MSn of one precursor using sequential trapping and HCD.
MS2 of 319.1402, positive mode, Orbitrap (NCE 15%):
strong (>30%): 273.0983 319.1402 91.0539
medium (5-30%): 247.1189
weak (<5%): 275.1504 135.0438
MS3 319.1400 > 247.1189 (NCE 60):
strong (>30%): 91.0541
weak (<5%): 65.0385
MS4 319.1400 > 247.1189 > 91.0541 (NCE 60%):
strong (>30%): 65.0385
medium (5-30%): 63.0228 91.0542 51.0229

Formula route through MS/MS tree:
C15H19N4O4+ -(C3H4O2)-> C12H15N4O2+ -(C5H8N4O2)-> C7H7+
ADDUCT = [M+H]+
FORMULA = C15H18N4O4
SMILES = CCOC(=O)N(C)c1c(N)n(Cc2ccccc2)c(=O)[nH]c1=O
